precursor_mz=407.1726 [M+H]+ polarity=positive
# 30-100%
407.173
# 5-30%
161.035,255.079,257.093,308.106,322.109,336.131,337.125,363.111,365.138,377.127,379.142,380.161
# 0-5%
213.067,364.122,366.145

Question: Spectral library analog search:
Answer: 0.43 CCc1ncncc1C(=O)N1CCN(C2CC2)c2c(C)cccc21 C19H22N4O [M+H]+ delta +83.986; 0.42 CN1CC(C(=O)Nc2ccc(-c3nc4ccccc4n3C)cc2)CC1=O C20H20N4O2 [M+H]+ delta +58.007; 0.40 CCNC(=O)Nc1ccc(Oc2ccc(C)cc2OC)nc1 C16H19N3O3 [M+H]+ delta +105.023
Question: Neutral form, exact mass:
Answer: 406.1641
Question: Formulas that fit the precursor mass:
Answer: C17H31ClF3O3P (+0.4 ppm), C20H27FN4S2 (-2.0 ppm), C22H22N4O4 (+3.0 ppm); 143 CHNOPSFCl formulas within 10 ppm
Question: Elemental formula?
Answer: C22H22N4O4
Question: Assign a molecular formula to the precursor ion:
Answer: C22H23N4O4+
Question: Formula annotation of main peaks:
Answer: 379.142 C20H19N4O4+; 377.127 C20H17N4O4+; 363.111 C19H15N4O4+; 257.093 C14H13N2O3+; 213.067 C12H9N2O2+; 161.035 C8H5N2O2+
Question: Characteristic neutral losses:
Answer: C2H4 (ethylene) to 379.142
Question: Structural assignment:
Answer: CCN(C(=O)c1cc(-c2cc(C)oc2C)nc2onc(C)c12)c1ccc(OC)nc1
Question: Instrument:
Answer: Bruker timsTOF Pro 2
Question: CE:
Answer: 20/40/60 eV combined
Question: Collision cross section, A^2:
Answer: 195.7
